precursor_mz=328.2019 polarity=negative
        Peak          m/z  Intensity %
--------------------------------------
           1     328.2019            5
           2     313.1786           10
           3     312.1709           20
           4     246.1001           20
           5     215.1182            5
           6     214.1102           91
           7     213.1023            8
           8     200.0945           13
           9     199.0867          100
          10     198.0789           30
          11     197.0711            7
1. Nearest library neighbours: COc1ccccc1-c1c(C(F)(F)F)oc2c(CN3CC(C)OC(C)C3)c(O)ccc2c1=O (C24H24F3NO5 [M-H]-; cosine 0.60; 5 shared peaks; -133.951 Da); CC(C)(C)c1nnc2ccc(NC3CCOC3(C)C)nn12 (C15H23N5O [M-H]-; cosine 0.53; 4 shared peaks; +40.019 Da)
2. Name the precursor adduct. [M-H]-
3. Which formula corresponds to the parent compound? C19H27N3O2
4. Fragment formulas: 312.1709 C18H22N3O2-, 214.1102 C13H14N2O-, 200.0945 C12H12N2O-, 199.0867 C12H11N2O-, 198.0789 C12H10N2O-
5. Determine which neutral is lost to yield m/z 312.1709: CH4
6. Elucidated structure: Cc1[nH]c2ccc(N(C)C)cc2c(=O)c1CN1CC(C)OC(C)C1
7. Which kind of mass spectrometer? Orbitrap ID-X
8. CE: NCE 60
